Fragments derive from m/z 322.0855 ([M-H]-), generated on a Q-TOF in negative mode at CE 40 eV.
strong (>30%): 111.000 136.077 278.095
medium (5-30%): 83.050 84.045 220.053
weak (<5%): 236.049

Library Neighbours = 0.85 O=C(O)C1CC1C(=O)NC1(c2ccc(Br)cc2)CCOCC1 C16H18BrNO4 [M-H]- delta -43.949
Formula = C16H18ClNO4
Neutral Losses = CO2 (carbon dioxide) to 278.095
Smiles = O=C(O)C1CC1C(=O)NC1(c2ccc(Cl)cc2)CCOCC1
Name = 2-{[4-(4-chlorophenyl)oxan-4-yl]carbamoyl}cyclopropane-1-carboxylic acid
